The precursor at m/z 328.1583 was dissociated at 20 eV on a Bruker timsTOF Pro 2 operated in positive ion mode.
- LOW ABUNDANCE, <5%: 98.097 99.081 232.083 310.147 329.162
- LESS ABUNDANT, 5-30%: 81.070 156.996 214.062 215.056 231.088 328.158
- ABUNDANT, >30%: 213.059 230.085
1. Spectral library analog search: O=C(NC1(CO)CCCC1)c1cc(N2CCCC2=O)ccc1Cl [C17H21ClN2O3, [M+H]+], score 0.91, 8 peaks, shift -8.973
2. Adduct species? [M+H]+
3. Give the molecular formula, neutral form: C16H25NO4S
4. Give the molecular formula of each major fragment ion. 230.085 C10H16NO3S+; 213.059 C10H13O3S+; 156.996 C6H5O3S+
5. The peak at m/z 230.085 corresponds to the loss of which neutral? C6H10O
6. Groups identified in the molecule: alcohol, sulfonamide, benzene ring
7. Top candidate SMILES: CC(C)COc1ccc(S(=O)(=O)NC2CCC(CO)C2)cc1
